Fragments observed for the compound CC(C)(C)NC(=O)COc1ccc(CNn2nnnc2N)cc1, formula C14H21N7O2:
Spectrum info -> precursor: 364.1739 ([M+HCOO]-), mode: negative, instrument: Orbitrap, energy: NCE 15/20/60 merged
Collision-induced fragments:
<42.0093, 6> <44.9977, 78>
<58.0292, 3> [C2H4NO-] <84.0310, 100> [CH2N5-]
<318.1674, 8> [C14H20N7O2-] <364.1727, 7>
